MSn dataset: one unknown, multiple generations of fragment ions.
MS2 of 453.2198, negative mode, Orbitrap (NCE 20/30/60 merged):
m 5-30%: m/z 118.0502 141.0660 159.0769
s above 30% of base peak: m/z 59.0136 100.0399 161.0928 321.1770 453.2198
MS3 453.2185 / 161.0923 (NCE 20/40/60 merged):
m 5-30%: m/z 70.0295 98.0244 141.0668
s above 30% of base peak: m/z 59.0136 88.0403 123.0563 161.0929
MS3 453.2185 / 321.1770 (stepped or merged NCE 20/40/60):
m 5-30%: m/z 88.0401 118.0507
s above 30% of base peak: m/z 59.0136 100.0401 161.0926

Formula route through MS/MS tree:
C17H33N4O10-, minus C11H20N2O7 gives C6H13N2O3-
C17H33N4O10-, minus C5H8O4 gives C12H25N4O6-
Q: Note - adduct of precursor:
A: [M-H]-
Q: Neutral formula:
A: C17H34N4O10
Q: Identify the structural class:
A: Organooxygen compounds / Carbohydrates and carbohydrate conjugates
Q: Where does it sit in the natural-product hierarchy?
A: Carbohydrates > Polyols > Amino cyclitols
Q: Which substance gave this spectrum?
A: ribostamycin
Q: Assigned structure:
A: C1(O)C(CN)OC(OC2C(N)CC(N)C(O)C2OC2OC(CO)C(O)C2O)C(N)C1O
